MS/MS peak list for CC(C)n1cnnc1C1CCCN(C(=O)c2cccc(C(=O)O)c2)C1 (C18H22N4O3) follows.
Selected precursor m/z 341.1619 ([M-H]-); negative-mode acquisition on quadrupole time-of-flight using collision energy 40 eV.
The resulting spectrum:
255.125 : 1.00 (C14H15N4O-)
164.119 : 0.02 (C9H14N3-)
149.083 : 0.03 (C7H9N4-)
134.072 : 0.04 (C7H8N3-)
122.073 : 0.25 (C6H8N3-)
121.065 : 0.06
120.046 : 0.05 (C7H6NO-)
Ion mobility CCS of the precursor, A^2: 179.7
